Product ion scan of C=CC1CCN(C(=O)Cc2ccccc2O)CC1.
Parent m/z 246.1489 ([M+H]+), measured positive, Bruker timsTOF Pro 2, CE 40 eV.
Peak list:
# 质荷比	相对强度	归属
107.0495	100	C7H7O+
79.0545	47	C6H7+
77.0388	42	C6H5+
112.1125	22	C7H14N+
135.0444	6	C8H7O2+
70.0655	3	C4H8N+
83.0857	2	C6H11+
Collision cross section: 155.2
